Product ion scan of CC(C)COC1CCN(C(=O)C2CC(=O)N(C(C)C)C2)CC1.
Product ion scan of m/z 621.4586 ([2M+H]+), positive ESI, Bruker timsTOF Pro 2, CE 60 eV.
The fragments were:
BEGIN PEAKS
72.081 ... 25.8 C4H10N+;
84.044 ... 2.9 C4H6NO+;
84.079 ... 2.9;
138.093 ... 3.3 C8H12NO+;
153.066 ... 5.0 C7H9N2O2+;
184.098 ... 2.5 C9H14NO3+;
195.113 ... 30.1 C10H15N2O2+;
212.165 ... 2.6 C12H22NO2+;
237.159 ... 17.2 C13H21N2O2+;
240.160 ... 100.0 C13H22NO3+;
311.234 ... 10.4 C17H31N2O3+
END PEAKS
